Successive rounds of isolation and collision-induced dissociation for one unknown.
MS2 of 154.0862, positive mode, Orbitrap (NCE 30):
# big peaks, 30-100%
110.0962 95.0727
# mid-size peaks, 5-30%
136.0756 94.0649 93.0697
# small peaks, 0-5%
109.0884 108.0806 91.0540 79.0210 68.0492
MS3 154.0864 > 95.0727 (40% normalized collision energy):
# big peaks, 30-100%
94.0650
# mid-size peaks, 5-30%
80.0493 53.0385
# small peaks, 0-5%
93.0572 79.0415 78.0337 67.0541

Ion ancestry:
C8H12NO2+ -(C2H3O2)-> C6H9N+
1. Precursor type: [M+H]+
2. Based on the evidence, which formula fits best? C8H11NO2
3. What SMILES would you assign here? Cc1cc(C(=O)O)c(C)n1C
4. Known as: 1,2,5-trimethyl-1H-pyrrole-3-carboxylic acid
